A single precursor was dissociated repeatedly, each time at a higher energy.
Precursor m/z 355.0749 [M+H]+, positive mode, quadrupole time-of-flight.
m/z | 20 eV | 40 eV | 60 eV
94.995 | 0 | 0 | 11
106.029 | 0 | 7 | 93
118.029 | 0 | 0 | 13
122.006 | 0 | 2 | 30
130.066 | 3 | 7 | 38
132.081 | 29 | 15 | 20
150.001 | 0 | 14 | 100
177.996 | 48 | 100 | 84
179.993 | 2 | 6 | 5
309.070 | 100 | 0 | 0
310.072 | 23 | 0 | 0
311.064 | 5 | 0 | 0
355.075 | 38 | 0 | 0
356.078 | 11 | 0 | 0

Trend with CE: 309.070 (C17H13N2O2S+) dominant early, 150.001 (C7H4NOS+) dominant late.
Question: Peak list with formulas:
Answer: 309.070 C17H13N2O2S+; 177.996 C8H4NO2S+; 150.001 C7H4NOS+; 132.081 C9H10N+; 130.066 C9H8N+; 122.006 C6H4NS+
Question: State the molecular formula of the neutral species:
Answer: C18H14N2O4S
Question: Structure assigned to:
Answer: 2-[2-(furan-3-yl)-1,3-thiazole-4-carbonyl]-1,2,3,4-tetrahydroisoquinoline-3-carboxylic acid
Question: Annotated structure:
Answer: O=C(O)C1Cc2ccccc2CN1C(=O)c1csc(-c2ccoc2)n1
